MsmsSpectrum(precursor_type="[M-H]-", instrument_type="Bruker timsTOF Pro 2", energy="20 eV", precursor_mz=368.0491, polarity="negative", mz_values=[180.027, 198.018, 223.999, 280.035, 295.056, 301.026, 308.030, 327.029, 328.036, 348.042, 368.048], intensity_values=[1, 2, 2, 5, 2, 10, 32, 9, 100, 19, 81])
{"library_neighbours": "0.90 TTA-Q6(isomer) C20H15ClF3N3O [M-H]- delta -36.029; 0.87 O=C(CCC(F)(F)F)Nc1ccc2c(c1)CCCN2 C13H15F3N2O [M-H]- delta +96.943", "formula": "C16H11F4N3OS", "smiles": "Fc1ccc(C(NC(=O)c2cnc3snc(C)c3c2)C(F)(F)F)cc1", "name": "3-methyl-N-[2,2,2-trifluoro-1-(4-fluorophenyl)ethyl]-[1,2]thiazolo[5,4-b]pyridine-5-carboxamide"}
